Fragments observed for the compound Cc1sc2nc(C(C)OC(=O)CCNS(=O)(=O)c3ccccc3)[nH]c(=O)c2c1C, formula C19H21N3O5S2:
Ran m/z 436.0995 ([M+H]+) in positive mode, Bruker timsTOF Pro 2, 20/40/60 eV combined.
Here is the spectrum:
strong (>30%): 207.059 [C10H11N2OS+]
medium (5-30%): 126.038 [C6H8NS+] 154.033 [C7H8NOS+] 189.049 [C10H9N2S+] 436.100 [C19H22N3O5S2+]
weak (<5%): 164.054
CCS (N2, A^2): 278.1
